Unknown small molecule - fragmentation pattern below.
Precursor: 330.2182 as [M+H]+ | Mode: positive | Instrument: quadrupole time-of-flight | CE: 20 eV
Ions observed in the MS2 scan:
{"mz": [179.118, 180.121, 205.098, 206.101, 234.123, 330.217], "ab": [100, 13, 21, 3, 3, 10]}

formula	C19H27N3O2
smiles	O=C(NCC1(C2CC2)CCC1)N1CCN(c2cccc(O)c2)CC1
